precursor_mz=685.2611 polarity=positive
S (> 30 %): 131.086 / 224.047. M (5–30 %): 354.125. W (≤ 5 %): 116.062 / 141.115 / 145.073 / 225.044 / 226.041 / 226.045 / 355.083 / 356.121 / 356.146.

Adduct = [2M+Na]+
Formula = C17H21N3O2S
Smiles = Cc1ccc2c(c1)CCC2NS(=O)(=O)c1cnn(C2CCC2)c1
Instrument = Bruker timsTOF Pro 2
Collision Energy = 60 eV
Ccs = 266.2
